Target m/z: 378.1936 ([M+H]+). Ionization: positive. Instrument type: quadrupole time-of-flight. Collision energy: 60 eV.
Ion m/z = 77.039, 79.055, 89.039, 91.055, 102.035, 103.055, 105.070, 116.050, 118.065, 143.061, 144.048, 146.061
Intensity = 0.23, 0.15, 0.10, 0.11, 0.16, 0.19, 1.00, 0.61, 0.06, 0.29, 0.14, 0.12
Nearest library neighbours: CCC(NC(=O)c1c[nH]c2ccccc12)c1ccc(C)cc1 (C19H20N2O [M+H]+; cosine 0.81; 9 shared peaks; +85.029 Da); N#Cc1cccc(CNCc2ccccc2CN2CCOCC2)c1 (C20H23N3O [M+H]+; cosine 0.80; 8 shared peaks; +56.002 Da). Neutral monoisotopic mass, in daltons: 377.1852. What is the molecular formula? C21H23N5O2. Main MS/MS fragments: 143.061 C9H7N2+, 116.050 C8H6N+, 105.070 C8H9+, 103.055 C8H7+, 77.039 C6H5+. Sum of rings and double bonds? 13. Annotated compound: N-({2-[(morpholin-4-yl)methyl]phenyl}methyl)-2-(1H-1,2,3-triazol-1-yl)benzamide. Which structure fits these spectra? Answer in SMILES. O=C(NCc1ccccc1CN1CCOCC1)c1ccccc1-n1ccnn1.
